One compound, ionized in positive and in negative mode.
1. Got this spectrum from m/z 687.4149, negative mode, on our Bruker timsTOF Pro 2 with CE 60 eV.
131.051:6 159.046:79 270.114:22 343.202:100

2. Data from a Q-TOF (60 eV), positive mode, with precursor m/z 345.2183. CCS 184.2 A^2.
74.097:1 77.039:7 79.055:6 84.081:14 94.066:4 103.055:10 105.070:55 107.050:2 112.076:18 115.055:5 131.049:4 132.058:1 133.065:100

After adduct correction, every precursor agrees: 344.2111 from 687.4149 as [2M-H]-, 344.2110 from 345.2183 as [M+H]+.
Question: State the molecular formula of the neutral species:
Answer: C20H28N2O3
Question: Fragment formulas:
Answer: from the [2M-H]- precursor, 343.202 C20H27N2O3-; 270.114 C16H16NO3-; 159.046 C10H7O2-; 131.051 C9H7O-
Question: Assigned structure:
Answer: CC(C)N(C)C(=O)C1CCN(C(=O)C2CCc3cccc(O)c32)CC1
